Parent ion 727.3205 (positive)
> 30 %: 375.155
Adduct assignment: [2M+Na]+
Provide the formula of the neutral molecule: C18H20N6O2
Instrument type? Bruker timsTOF Pro 2
Energy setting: stepped 20/40/60 eV
CCS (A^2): 259.2
